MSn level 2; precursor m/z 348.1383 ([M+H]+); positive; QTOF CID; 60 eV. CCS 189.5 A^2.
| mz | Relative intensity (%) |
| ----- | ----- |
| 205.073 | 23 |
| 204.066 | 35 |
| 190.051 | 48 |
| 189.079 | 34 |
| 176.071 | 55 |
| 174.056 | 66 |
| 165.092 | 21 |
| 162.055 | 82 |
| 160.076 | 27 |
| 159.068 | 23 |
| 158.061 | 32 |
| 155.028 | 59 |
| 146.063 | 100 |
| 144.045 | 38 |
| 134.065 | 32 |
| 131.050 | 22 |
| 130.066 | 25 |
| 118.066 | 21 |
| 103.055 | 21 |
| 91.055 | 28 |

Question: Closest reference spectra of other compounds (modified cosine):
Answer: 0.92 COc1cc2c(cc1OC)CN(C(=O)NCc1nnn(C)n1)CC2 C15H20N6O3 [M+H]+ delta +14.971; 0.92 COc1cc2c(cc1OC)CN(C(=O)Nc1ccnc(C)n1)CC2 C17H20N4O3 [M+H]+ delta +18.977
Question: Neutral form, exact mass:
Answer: 347.1304
Question: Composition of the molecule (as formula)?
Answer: C17H21N3O3S
Question: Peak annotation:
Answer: 174.056 C10H8NO2+; 162.055 C9H8NO2+; 155.028 C6H7N2OS+
Question: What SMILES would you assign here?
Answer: CCc1cnc(NC(=O)N2CCc3cc(OC)c(OC)cc3C2)s1
